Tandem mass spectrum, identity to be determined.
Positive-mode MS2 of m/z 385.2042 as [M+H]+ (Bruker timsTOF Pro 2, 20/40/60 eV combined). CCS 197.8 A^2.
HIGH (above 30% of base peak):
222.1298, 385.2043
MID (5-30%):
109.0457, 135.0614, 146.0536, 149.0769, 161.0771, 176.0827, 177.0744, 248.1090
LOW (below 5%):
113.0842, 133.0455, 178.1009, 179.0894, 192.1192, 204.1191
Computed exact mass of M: 384.1962. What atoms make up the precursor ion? C21H26FN4O2+. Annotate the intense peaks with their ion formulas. 222.1298 C13H17FNO+, 161.0771 C11H10F+, 109.0457 C7H6F+. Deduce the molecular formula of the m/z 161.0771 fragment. C11H10F+. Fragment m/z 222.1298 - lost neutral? C8H9N3O. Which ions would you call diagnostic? 109.0457 = fluorobenzyl. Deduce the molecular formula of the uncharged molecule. C21H25FN4O2. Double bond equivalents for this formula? 11. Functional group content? alcohol; tertiary amine; benzene ring; pyrrolidine; pyrazole; aryl fluoride. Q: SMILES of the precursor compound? n1oc(CN2CCC(CO)(Cc3ccc(F)cc3)C2)cc1-c1cnn(C)c1C.
